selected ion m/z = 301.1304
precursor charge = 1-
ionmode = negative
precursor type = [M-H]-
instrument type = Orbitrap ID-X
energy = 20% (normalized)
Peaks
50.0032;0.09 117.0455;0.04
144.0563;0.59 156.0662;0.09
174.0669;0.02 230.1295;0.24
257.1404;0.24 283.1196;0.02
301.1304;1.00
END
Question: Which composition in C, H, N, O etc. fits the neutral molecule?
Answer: C15H18N4O3
Question: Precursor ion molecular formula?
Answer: C15H17N4O3-
Question: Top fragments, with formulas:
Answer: 257.1404 C14H17N4O-; 156.0662 C7H10NO3-; 144.0563 C8H6N3-
Question: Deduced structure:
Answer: CCC(C)C(NC(=O)c1cnn(-c2cccnc2)c1)C(=O)O
